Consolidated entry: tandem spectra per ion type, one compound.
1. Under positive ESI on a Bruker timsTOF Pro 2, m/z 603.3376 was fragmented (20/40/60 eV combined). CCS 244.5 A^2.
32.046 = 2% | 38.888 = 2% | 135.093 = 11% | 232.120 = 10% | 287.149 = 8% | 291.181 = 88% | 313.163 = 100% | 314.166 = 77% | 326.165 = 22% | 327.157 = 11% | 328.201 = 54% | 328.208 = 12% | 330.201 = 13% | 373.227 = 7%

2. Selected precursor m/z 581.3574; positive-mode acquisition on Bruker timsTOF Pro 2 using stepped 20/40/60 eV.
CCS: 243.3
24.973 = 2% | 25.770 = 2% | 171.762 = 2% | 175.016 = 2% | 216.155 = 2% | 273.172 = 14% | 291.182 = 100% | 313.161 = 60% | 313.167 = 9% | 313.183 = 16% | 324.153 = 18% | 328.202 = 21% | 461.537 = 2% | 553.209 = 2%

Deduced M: 290.1742 from 603.3376 as [2M+Na]+; 290.1751 from 581.3574 as [2M+H]+.
Question: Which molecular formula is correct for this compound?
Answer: C15H22N4O2
Question: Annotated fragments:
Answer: from the [2M+Na]+ precursor, 313.163 C15H22N4NaO2+, 135.093 C8H11N2+
Question: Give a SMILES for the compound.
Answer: Cn1nc(CNC(=O)C23CNCC2COC3)cc1C1CC1
